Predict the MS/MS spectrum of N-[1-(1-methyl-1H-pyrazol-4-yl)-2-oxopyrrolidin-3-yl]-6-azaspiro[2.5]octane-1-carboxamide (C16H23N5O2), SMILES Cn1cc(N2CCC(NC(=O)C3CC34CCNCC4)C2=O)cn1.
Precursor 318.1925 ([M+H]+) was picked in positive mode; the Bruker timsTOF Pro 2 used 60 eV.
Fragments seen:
77.039,36% [C6H5+]  79.054,89% [C6H7+]  81.070,100% [C6H9+]  91.055,23% [C7H7+]  94.065,19% [C6H8N+]  95.061,16% [C5H7N2+]  108.056,30% [C5H6N3+]  109.065,33% [C7H9O+]  110.072,100% [C5H8N3+]  136.053,19% [C6H6N3O+]  136.087,15% [C7H10N3+]  164.083,44% [C8H10N3O+]
